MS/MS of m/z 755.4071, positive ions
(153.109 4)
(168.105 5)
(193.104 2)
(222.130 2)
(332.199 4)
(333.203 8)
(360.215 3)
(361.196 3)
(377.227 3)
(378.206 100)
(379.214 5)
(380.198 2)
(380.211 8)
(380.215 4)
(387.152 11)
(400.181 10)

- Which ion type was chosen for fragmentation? [2M+H]+
- Monoisotopic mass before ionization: 377.1991
- Which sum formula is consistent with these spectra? C24H27NO3
- Formula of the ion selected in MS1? C48H55N2O6+
- Key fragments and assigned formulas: 378.206 C24H28NO3+, 332.199 C23H26NO+
- What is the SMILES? C(=O)(O)C1CCC(CC(=O)N2Cc3ccccc3CC2c2ccccc2)CC1
- MS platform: Bruker timsTOF Pro 2
- Energy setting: 40 eV
- CCS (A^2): 279.9
